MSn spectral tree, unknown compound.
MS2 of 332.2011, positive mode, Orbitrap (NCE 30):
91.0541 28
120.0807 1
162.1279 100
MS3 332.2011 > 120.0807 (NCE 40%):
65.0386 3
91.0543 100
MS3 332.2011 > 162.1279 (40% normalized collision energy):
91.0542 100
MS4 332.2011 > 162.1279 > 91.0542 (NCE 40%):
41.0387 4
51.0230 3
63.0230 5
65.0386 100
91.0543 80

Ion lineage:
C23H26NO+ -(C15H16O)-> C8H10N+
C23H26NO+ -(C12H10O)-> C11H16N+ -(C4H9N)-> C7H7+
Question: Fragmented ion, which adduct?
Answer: [M+H]+
Question: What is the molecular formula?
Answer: C23H25NO
Question: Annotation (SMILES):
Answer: CC(C)N(CCC(=O)c1ccc2ccccc2c1)Cc1ccccc1
